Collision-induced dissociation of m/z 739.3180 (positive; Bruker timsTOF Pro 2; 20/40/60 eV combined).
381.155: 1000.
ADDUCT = [2M+Na]+
FORMULA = C18H22N4O4
